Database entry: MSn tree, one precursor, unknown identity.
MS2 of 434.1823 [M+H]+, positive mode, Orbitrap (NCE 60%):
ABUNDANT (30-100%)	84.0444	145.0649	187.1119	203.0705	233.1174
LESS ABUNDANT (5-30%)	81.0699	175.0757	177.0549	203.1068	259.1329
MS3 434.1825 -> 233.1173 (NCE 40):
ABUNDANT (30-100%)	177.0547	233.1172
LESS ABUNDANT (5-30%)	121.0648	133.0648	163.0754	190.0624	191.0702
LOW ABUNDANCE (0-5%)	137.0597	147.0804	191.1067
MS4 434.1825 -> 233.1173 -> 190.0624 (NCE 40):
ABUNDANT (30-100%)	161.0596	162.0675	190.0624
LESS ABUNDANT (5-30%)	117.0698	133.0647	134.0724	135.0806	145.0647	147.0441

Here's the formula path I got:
C22H28NO8+ -(C8H11NO5)-> C14H17O3+ -(C3H7)-> C11H10O3+
FORMULA	C22H27NO8
SMILES	CCCCc1cc(=O)oc2c(C)c(OC(C)C(=O)NC(CCC(=O)O)C(=O)O)ccc12
NAME	EiM07-16994
